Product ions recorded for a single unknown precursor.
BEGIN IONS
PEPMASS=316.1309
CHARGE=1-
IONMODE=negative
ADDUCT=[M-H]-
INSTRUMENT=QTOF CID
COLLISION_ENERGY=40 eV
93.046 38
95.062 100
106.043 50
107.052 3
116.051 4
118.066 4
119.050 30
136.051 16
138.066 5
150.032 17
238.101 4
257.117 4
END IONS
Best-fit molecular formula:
C16H19N3O4
Assigned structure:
COc1cc(C(=O)O)ccc1CCNC(=O)c1cc(C)n(C)n1
